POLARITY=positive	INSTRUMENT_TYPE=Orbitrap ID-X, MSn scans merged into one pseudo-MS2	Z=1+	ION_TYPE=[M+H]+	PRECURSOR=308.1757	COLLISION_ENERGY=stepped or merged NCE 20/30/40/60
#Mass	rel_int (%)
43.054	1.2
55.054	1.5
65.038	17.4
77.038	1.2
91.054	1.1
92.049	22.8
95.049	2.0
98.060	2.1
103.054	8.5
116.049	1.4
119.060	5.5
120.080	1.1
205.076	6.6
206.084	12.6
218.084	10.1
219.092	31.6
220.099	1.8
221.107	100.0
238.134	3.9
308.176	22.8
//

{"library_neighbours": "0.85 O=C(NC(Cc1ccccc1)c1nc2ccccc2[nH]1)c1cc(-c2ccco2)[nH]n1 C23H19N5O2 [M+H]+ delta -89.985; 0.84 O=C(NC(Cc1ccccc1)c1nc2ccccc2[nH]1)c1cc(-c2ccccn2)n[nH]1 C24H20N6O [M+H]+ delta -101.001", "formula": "C19H21N3O", "fragments": "221.107 C15H13N2+, 219.092 C15H11N2+, 92.049 C6H6N+", "rdbe": "11", "smiles": "c1ccc2nc(C(Cc3ccccc3)NC(=O)C(C)C)[nH]c2c1"}
